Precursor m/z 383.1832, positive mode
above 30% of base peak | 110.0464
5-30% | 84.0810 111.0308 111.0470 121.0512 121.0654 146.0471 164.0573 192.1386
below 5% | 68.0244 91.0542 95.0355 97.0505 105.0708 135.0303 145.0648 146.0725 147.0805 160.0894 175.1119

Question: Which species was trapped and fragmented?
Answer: [M+H]+
Question: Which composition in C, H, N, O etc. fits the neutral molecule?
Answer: C19H22N6O3
Question: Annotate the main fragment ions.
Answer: 192.1386 C12H18NO+, 110.0464 C3H4N5+, 84.0810 C5H10N+
Question: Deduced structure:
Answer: COc1cccc(C2CCN(C(=O)CCc3nc(-c4nnc[nH]4)no3)CC2)c1
Question: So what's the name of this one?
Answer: 1-[4-(3-methoxyphenyl)piperidin-1-yl]-3-[3-(4H-1,2,4-triazol-3-yl)-1,2,4-oxadiazol-5-yl]propan-1-one
Question: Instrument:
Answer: Bruker timsTOF Pro 2
Question: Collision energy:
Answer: 60 eV
Question: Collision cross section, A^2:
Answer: 197.7
